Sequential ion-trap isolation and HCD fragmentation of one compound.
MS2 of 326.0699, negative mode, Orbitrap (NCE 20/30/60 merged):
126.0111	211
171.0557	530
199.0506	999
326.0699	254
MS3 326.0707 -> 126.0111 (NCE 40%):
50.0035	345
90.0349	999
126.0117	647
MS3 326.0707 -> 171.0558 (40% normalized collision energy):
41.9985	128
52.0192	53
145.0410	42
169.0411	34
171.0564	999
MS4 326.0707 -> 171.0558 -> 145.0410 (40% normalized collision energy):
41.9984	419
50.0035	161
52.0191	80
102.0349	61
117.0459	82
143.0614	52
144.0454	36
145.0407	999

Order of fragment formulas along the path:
C17H13ClN3O2- -(C11H8N2O2)-> C6H5ClN-
C17H13ClN3O2- -(C7H6ClNO)-> C10H7N2O- -(C2H2)-> C8H5N2O-
Adduct: [M-H]-. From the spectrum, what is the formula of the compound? C17H14ClN3O2. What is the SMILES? O=C(CCc1nc(=O)c2ccccc2[nH]1)Nc1cccc(Cl)c1.
